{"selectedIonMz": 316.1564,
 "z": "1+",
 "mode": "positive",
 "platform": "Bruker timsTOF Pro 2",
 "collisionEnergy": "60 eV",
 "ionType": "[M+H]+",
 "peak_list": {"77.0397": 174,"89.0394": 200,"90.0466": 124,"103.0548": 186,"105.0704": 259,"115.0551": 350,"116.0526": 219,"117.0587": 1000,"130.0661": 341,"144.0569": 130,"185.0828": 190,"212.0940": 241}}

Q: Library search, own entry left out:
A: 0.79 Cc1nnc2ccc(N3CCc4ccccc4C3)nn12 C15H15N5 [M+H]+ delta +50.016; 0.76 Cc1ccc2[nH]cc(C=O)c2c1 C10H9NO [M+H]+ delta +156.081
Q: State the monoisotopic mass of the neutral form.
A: 315.1484
Q: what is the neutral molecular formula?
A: C19H17N5
Q: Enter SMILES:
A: c1ccc2c(c1)CCN(c1nn3c(C)nnc3c3ccccc13)C2
